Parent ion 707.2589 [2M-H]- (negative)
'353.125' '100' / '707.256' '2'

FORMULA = C18H18N4O4
FRAGMENTS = 353.125 C18H17N4O4-
INSTRUMENT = Bruker timsTOF Pro 2
COLLISION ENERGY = 20 eV
CCS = 249.0
